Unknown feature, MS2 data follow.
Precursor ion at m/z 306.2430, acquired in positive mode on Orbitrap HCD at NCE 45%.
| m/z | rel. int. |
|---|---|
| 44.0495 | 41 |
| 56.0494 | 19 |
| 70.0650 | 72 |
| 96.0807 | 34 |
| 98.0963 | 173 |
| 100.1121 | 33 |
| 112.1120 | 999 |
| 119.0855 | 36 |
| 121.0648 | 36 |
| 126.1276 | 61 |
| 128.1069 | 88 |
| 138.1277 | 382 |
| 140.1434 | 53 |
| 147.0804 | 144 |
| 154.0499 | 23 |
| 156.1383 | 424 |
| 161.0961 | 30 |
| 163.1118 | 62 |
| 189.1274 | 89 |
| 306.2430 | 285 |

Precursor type [M+H]+; M(neutral) = 306.2430 - 1.0073 = 305.2357 Da.
Neutral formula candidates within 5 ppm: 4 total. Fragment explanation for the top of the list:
C19H31NO2 +0.8 ppm, 99%
C12H31N7S -1.4 ppm, 67%
C16H32FNO3 -2.9 ppm, 70%
C14H32ClN5 +3.6 ppm, 57%
The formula C19H31NO2 best accounts for the observed fragments, at +0.8 ppm and RDBE 5.
Fragment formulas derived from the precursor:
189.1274 C13H17O+, loss of C6H15NO
156.1383 C9H18NO+, loss of C10H14O
147.0804 C10H11O+, loss of C9H21NO
138.1277 C9H16N+, loss of C10H16O2
128.1069 C7H14NO+, loss of C12H18O
112.1120 C7H14N+, loss of C12H18O2
98.0963 C6H12N+, loss of C13H20O2
Identified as Cc1ccc(C(C)C)c(OCC(O)CN2CCC(C)CC2)c1 (molecular formula C19H31NO2).
